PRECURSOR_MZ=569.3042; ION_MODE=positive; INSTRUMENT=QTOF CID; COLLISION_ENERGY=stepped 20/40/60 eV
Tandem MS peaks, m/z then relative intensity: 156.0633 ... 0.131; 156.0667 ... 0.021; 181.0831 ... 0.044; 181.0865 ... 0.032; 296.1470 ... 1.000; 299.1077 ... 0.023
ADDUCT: [2M+Na]+
PRECURSOR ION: C26H46N2NaO10+
FRAGMENTS: 296.1470 C13H23NNaO5+; 181.0865 C10H13O3+; 181.0831 C8H14NaO3+; 156.0633 C5H11NNaO3+
FORMULA: C13H23NO5
RDBE: 3
GROUPS: carboxylic acid; amide; methoxy
SMILES: COCCN(CC(=O)O)C(=O)CCC1CCC(C)O1
